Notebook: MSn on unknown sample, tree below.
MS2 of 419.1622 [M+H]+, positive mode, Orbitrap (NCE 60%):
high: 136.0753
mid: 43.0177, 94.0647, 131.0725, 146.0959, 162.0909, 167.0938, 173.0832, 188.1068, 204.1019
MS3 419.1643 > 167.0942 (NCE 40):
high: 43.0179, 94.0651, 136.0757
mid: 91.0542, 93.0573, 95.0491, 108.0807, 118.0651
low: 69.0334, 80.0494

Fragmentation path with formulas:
C21H27N2O5S+ -(C12H14NO3S)-> C9H13NO2+
- Candidate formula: C21H26N2O5S
- Write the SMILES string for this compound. CC(=O)N1CCc2ccc(S(=O)(=O)N3CCOCC3c3ccc(C)o3)cc2CC1
- So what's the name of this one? 1-(7-{[3-(5-methylfuran-2-yl)morpholin-4-yl]sulfonyl}-2,3,4,5-tetrahydro-1H-3-benzazepin-3-yl)ethan-1-one
